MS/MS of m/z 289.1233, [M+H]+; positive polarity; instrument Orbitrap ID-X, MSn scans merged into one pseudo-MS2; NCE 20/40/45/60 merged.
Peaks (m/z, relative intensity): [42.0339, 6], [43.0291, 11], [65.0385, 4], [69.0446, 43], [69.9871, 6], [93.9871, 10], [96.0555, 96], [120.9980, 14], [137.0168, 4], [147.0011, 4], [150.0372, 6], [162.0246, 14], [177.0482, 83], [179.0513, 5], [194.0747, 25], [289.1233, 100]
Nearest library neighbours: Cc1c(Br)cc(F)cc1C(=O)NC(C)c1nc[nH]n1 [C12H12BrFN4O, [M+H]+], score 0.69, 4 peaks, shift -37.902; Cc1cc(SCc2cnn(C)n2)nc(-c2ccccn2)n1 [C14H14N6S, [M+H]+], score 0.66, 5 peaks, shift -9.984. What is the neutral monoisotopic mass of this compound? 288.1157. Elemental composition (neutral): C13H16N6S. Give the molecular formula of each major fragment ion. 194.0747 C9H12N3S+; 179.0513 C8H9N3S+; 177.0482 C9H9N2S+; 162.0246 C8H6N2S+; 96.0555 C4H6N3+. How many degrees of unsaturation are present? 9. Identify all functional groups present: thiophene, pyrimidine. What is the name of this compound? 6-ethyl-2-methyl-N-[(2-methyl-2H-1,2,3-triazol-4-yl)methyl]thieno[2,3-d]pyrimidin-4-amine. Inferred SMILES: CCc1cc2c(NCc3cnn(C)n3)nc(C)nc2s1.
